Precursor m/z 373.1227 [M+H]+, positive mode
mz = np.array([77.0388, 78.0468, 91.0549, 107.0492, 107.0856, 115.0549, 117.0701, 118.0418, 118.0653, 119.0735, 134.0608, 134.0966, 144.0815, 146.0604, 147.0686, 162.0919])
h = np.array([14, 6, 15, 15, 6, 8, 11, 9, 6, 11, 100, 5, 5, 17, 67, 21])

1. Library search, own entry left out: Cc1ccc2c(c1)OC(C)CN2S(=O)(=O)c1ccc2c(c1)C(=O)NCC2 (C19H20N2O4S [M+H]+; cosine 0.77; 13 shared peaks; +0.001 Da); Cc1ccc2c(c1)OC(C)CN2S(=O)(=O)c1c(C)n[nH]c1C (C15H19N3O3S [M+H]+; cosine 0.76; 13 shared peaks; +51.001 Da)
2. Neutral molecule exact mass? 372.1144
3. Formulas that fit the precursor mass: C11H22ClFN6O3S (+2.0 ppm), C13H19F3N2O7 (+2.7 ppm), C19H20N2O4S (+2.8 ppm), C15H13F5N6 (+8.7 ppm); 127 CHNOPSFCl formulas within 10 ppm
4. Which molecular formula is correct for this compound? C19H20N2O4S
5. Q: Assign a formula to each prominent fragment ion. 162.0919 C10H12NO+; 147.0686 C9H9NO+; 134.0608 C8H8NO+
6. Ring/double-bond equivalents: 11
7. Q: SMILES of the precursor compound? Cc1ccc2c(c1)N(S(=O)(=O)c1ccc3c(c1)C(=O)NCC3)CC(C)O2
8. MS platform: Bruker timsTOF Pro 2
9. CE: 60 eV
10. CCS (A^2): 180.1
